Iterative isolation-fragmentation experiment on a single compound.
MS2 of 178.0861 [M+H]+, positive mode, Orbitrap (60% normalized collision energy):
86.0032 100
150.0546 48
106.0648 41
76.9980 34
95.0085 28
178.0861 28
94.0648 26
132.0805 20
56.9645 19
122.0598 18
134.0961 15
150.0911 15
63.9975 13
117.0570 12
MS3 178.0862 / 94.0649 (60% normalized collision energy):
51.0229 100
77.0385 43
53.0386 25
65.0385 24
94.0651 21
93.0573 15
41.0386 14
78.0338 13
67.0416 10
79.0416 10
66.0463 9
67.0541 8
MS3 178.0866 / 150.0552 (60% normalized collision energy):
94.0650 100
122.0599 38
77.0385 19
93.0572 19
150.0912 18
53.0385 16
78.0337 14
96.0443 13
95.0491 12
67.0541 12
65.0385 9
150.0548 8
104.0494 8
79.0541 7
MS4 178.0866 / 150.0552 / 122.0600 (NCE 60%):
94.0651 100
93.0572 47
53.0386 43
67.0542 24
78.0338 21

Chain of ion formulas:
C10H12NO2+, minus C4H4O2 gives C6H8N+
C10H12NO2+, minus C2H4 gives C8H8NO2+, minus CO gives C7H8NO+
Which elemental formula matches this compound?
C10H11NO2
What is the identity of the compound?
5,6,7,8-Tetrahydroquinoline-4-carboxylic acid
Predicted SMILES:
O=C(O)c1ccnc2c1CCCC2
